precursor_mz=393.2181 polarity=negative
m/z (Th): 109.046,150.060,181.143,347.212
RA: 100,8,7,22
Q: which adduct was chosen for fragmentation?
[M+HCOO]-
Candidate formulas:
C15H30ClFN6 (-1.6 ppm), C10H27F3N8O2 (-2.9 ppm), C20H29FN2O2 (-4.0 ppm); 20 CHNOPSFCl formulas within 10 ppm
Molecular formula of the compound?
C20H29FN2O2
Annotate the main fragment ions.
347.212 C20H28FN2O2-; 109.046 C7H6F-
Name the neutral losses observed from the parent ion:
CH2O2 (formic acid from the adduct) to 347.212
Can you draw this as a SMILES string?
CC(C)(C)C(=O)NC1CCC(C(=O)NCCc2cccc(F)c2)CC1
Which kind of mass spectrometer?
Bruker timsTOF Pro 2
CE:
40 eV
Collision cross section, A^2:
198.8
